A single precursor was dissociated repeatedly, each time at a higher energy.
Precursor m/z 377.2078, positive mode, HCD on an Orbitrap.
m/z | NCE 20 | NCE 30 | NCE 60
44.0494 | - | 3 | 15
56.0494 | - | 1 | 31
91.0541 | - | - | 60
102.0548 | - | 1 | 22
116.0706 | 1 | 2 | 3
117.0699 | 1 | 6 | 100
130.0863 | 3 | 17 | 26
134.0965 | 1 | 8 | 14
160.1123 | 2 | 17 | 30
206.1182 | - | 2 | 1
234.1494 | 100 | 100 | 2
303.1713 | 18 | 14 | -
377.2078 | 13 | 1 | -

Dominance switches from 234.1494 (C14H20NO2+) to 117.0699 (C9H9+) across the collision energy range.
Precursor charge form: [M+H]+. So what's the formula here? C20H28N2O5. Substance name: enalapril. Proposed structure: CCOC(=O)C(CCc1ccccc1)NC(C)C(=O)N1CCCC1C(=O)O.
